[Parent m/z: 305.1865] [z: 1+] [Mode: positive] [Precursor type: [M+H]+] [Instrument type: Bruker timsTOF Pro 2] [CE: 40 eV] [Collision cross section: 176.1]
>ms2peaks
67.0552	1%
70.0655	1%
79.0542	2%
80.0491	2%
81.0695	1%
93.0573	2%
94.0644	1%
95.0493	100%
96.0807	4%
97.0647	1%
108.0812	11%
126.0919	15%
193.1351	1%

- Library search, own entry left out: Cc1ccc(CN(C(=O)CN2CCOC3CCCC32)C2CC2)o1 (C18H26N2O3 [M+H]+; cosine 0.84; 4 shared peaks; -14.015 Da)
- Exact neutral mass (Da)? 304.1787
- Formula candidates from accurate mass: C17H24N2O3 (+1.7 ppm), C11H25N6O2P (+5.1 ppm), C10H21FN8O2 (+6.8 ppm), C17H27ClF2 (+7.5 ppm), C15H23F3N2O (+9.8 ppm); 15 CHNOPSFCl formulas within 10 ppm
- Give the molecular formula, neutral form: C17H24N2O3
- Interpreted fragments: 126.0919 C7H12NO+, 108.0812 C7H10N+, 96.0807 C6H10N+, 95.0493 C6H7O+
- Proposed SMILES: Cc1ccc(CN(C(=O)CN2CC(O)C3(CC3)C2)C2CC2)o1
